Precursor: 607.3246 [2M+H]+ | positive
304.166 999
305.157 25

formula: C16H21N3O3
fragments: 304.166 C16H22N3O3+
instrument: Bruker timsTOF Pro 2
collision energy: 20 eV
ccs: 241.2
